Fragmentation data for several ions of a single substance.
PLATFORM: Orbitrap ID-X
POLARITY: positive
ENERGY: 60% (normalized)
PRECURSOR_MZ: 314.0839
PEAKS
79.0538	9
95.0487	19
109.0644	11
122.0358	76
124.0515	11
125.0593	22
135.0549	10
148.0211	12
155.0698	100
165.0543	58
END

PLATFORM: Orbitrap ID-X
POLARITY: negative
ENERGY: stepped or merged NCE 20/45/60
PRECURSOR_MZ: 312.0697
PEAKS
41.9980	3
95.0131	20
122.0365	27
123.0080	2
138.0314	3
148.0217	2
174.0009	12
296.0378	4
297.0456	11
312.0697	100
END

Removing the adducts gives 313.0766 from 314.0839 as [M+H]+, 313.0770 from 312.0697 as [M-H]-.
1. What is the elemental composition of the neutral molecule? C17H15NO3S
2. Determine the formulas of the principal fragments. from the [M-H]- precursor, 297.0456 C16H11NO3S-; 296.0378 C16H10NO3S-; 174.0009 C9H4NOS-; 122.0365 C7H6O2-
3. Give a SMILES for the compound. COc1cc(OC)cc(C(=O)Nc2ccc3sccc3c2)c1
